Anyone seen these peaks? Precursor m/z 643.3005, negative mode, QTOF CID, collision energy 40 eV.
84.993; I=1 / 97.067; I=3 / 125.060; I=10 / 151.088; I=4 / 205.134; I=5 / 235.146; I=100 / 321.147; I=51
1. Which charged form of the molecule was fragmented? [2M-H]-
2. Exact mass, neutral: 322.1529
3. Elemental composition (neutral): C16H22N2O5
4. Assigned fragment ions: 321.147 C16H21N2O5-, 235.146 C13H19N2O2-, 205.134 C12H17N2O-, 151.088 C8H11N2O-, 125.060 C7H9O2-
5. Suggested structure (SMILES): o1nc(C2CCN(C(=O)CC3CCCCO3)CC2)cc1C(=O)O
